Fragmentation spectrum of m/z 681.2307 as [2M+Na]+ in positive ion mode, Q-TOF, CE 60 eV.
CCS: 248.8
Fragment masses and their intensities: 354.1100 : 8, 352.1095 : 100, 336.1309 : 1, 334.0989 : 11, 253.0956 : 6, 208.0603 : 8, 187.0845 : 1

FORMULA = C17H19N3O2S
PRECURSOR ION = C34H38N6NaO4S2+
SMILES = c1cccc(N2CCCC2=O)c1C(=O)NC(C)c1ncc(C)s1
